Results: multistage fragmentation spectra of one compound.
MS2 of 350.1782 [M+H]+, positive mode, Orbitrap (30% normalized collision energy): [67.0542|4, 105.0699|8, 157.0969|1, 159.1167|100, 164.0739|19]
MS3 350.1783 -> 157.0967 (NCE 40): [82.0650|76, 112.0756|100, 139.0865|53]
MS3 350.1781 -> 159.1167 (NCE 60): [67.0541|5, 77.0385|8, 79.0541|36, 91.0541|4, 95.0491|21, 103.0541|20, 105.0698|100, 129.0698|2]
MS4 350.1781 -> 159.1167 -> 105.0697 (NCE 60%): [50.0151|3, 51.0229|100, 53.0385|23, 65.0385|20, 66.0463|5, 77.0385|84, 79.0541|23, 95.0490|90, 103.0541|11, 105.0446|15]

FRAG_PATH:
C19H28NO3S+ -(C7H13NO3S)-> C12H15+ -(C4H6)-> C8H9+
Anyone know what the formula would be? C19H27NO3S. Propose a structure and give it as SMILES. Cc1cccc(C2(C(=O)N3CCCC(S(C)(=O)=O)C3)CCCC2)c1.
